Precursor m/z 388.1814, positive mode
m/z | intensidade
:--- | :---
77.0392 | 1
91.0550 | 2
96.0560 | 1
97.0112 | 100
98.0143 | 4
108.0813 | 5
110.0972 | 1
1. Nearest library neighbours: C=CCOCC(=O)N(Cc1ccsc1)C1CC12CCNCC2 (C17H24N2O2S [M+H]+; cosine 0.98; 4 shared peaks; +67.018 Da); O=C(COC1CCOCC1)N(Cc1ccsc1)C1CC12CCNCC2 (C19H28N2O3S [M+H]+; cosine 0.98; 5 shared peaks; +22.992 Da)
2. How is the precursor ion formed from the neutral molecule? [M+H]+
3. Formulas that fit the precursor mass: C14H28F2N3O5P (+1.7 ppm), C19H31ClNO3P (+2.9 ppm), C19H25N5O2S (+3.2 ppm), C22H27FNO2P (-5.7 ppm), C12H30N5O5PS (+9.3 ppm); 80 CHNOPSFCl formulas within 10 ppm
4. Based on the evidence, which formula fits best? C19H25N5O2S
5. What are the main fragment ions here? 108.0813 C7H10N+; 97.0112 C5H5S+
6. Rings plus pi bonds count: 10
7. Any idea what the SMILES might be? CC(=O)N(Cc1ccsc1)C1CC12CCN(C(=O)C(C)n1cncn1)CC2
8. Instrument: Bruker timsTOF Pro 2
9. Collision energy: 60 eV
10. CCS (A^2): 190.6
